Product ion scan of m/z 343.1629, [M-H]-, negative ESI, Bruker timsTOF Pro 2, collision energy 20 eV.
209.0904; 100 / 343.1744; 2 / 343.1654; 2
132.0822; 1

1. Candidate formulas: C10H20F4N8O (+1.6 ppm), C17H23F3N2O2 (-2.9 ppm), C18H27F2O2P (-4.3 ppm), C14H27ClF2N2O3 (+6.8 ppm), C15H28F3O3P (-7.7 ppm); 49 CHNOPSFCl formulas within 10 ppm
2. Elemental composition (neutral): C17H23F3N2O2
3. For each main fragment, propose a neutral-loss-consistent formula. 209.0904 C8H12F3N2O-
4. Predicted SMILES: O=C(NC(CO)Cc1ccccc1)NC1CCCC(C(F)(F)F)C1
